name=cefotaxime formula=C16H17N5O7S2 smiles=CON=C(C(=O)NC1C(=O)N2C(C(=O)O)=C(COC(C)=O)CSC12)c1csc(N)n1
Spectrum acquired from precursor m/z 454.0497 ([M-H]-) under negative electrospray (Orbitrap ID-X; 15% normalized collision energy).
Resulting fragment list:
S, above 30% of base peak: 239.0233
M, 5-30%: 319.0191 / 316.0499 / 195.0336 / 350.0378 / 110.0064 / 208.0050
W, below 5%: 123.9968
